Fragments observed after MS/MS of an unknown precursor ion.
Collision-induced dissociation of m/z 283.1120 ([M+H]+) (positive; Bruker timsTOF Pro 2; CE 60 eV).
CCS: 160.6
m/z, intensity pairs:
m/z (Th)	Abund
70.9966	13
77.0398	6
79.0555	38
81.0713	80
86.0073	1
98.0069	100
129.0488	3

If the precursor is [M+H]+, then M = 283.1120 - 1.0073 = 282.1047 Da.
Within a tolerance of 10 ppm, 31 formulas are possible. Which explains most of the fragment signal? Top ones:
C10H19FN2O4S -0.8 ppm, 100%
C8H13F3N6O2 -1.7 ppm, 100%
C13H18N2O3S +3.2 ppm, 100%
C11H15FN6S -5.6 ppm, 100%
C7H19N6O2PS +6.9 ppm, 100%
C13H18N2O3S and C8H13F3N6O2 explain the fragments about equally well. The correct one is C13H18N2O3S (+3.2 ppm, RDBE 6).
Taking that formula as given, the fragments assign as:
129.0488 C5H9N2S+, loss of C8H10O3
98.0069 C4H4NS+, loss of C9H15NO3
81.0713 C6H9+, loss of C7H10N2O3S
79.0555 C6H7+, loss of C7H12N2O3S
77.0398 C6H5+, loss of C7H14N2O3S
Cleavage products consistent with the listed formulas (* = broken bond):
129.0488 *N(C)Cc1cscn1
98.0069 *Cc1cscn1
81.0713 *C1CCCC(*)C1
79.0555 *C1CCCC(*)C1
On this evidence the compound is 3-{methyl[(1,3-thiazol-4-yl)methyl]carbamoyl}cyclohexane-1-carboxylic acid (C13H18N2O3S), SMILES C1C(C(=O)O)CCCC1C(=O)N(C)Cc1cscn1.
